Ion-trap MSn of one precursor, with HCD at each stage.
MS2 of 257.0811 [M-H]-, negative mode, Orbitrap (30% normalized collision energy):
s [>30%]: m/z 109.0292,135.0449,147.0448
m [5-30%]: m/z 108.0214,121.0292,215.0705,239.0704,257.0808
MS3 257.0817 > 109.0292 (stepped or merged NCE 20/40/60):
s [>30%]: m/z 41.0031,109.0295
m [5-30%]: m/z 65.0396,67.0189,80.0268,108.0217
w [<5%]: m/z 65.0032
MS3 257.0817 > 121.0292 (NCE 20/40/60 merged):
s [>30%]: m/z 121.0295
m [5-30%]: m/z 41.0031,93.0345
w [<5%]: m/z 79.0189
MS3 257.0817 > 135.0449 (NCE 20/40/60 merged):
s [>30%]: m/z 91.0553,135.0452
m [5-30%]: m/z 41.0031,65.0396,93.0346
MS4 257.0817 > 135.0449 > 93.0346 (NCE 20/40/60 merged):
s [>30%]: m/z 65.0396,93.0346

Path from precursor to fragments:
C15H13O4- -(C9H8O2)-> C6H5O2-
C15H13O4- -(C8H8O2)-> C7H5O2-
C15H13O4- -(C7H6O2)-> C8H7O2- -(C2H2O)-> C6H5O-
Formula: C15H14O4
Name: Demethylvestitol, (R)-
Smiles: c1cc(O)cc(O)c1C1COc2cc(O)ccc2C1
Reported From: Vigna mungo, Vigna angularis and others
